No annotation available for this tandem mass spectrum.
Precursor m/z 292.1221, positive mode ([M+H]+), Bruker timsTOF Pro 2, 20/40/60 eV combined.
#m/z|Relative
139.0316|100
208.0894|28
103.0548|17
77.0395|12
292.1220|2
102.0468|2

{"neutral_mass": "291.1138", "precursor_ion": "C15H19ClN3O+", "fragments": "208.0894 C12H15ClN+; 139.0316 C8H8Cl+; 103.0548 C8H7+; 77.0395 C6H5+", "diagnostic_ions": "77.0395 = phenyl", "formula": "C15H18ClN3O", "rdbe": "8", "groups": "secondary amine; benzene ring; aryl chloride", "smiles": "Cc1nc(C2(NCc3ccc(C)c(Cl)c3)CCC2)no1"}
